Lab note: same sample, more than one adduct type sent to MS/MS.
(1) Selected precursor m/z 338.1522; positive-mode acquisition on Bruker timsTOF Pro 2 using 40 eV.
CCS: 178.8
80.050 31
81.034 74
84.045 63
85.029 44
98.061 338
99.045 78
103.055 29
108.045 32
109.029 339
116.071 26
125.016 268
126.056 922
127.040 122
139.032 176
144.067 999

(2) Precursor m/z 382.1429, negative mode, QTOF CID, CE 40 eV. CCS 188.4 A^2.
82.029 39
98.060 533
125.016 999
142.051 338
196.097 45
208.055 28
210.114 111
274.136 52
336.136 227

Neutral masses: 337.1449 from 338.1522 as [M+H]+; 337.1447 from 382.1429 as [M+HCOO]-.
1. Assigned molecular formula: C18H24ClNO3
2. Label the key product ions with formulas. from the [M+H]+ precursor, 144.067 C6H10NO3+; 126.056 C6H8NO2+; 125.016 C7H6Cl+; 109.029 C6H5O2+; 98.061 C5H8NO+
3. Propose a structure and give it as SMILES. CC(C)C(C)(Cc1ccc(Cl)cc1)NC(=O)CC1COC(=O)C1
